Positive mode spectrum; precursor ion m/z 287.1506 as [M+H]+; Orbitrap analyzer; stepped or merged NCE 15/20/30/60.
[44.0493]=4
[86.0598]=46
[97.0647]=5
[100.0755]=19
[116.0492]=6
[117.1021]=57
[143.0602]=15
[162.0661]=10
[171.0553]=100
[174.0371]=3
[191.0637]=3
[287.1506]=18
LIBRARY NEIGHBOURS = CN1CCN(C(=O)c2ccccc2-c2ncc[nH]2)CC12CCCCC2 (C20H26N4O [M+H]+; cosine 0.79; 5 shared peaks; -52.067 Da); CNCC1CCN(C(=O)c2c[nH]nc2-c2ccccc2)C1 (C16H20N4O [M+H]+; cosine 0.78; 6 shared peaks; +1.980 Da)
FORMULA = C15H18N4O2
FRAGMENTS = 171.0553 C10H7N2O+, 143.0602 C9H7N2+, 117.1021 C5H13N2O+, 116.0492 C8H6N+, 100.0755 C5H10NO+, 86.0598 C4H8NO+, 44.0493 C2H6N+
SMILES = CC(=O)NCCN(C)C(=O)c1ccccc1-c1ncc[nH]1
